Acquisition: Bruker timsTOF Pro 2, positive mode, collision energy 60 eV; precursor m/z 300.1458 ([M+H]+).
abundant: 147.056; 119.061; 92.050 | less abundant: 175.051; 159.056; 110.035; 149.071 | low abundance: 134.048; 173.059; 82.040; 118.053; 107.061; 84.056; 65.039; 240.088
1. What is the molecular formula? C15H17N5O2
2. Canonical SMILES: CC(C)n1ccc(NC(=O)c2ccc3[nH]c(=O)n(C)c3c2)n1
